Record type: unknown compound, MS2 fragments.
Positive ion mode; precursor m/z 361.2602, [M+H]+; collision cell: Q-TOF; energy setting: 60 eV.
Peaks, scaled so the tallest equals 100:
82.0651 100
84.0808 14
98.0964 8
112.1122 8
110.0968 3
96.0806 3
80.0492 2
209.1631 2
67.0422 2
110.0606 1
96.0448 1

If [M+H]+ is correct, the neutral compound is 361.2602 - 1.0073 = 360.2529 Da.
Accurate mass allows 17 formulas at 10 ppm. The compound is C20H32N4O2 (+1.1 ppm, 7 rings plus double bonds).
MS2 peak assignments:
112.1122 C7H14N+, loss of C13H19N3O2
110.0968 C7H12N+, loss of C13H21N3O2
98.0964 C6H12N+, loss of C14H21N3O2
84.0808 C5H10N+, loss of C15H23N3O2; tetrahydropyridinium (piperidine type)
82.0651 C5H8N+, loss of C15H25N3O2
The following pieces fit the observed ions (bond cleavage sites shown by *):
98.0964 *N1CCCC(C)C1
Correct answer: CC1CCCN(C(=O)CN2CCC(Oc3ccnc(CN(C)C)c3)C2)C1 with formula C20H32N4O2
